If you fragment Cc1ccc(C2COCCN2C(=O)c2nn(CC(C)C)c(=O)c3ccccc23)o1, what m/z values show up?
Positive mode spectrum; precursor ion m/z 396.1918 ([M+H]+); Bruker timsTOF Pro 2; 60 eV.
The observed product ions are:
{(172.052,100)(C9H6N3O+) (130.030,52)(C8H4NO+) (145.040,28)(C8H5N2O+) (228.111,13) (144.045,8)(C9H6NO+) (130.043,8)(C9H6O+) (229.118,8) (173.034,7)(C9H5N2O2+) (102.034,7)(C7H4N+) (90.034,6)(C6H4N+) (147.055,6)(C8H7N2O+) (216.078,5)(C11H10N3O2+) (143.037,3)(C9H5NO+) (116.051,3)(C8H6N+) (154.040,3)(C9H4N3+) (207.067,3)}
CCS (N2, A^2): 210.1
